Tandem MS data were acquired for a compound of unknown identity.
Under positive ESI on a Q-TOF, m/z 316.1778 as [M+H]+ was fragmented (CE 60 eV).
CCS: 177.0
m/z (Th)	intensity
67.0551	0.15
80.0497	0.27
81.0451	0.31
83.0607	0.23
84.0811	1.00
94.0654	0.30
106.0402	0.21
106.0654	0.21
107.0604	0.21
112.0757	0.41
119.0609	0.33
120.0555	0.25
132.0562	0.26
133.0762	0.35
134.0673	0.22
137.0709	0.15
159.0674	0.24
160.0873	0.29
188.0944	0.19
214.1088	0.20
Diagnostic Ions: 84.0811 = tetrahydropyridinium (piperidine type)
Formula: C16H21N5O2
Groups: ester, aniline nitrogen, piperidine, imidazole
Name: ethyl 1-[6-(2-methyl-1H-imidazol-1-yl)pyrazin-2-yl]piperidine-3-carboxylate
Smiles: CCOC(=O)C1CCCN(c2cncc(-n3ccnc3C)n2)C1
